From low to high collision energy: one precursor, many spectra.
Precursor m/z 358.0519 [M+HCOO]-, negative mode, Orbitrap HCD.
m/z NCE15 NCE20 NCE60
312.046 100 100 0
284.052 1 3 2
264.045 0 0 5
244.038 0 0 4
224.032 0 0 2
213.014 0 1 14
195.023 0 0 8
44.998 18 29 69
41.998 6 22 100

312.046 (C12H8F6NO2-) is most intense at low collision energy but is overtaken by 41.998 (CNO-) at high collision energy.
Annotated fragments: 312.046 C12H8F6NO2-; 213.014 C8H3F6-; 44.998 CHO2-; 41.998 CNO-. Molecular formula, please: C12H9F6NO2. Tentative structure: CC1NC(=O)OC1c1cc(C(F)(F)F)cc(C(F)(F)F)c1.
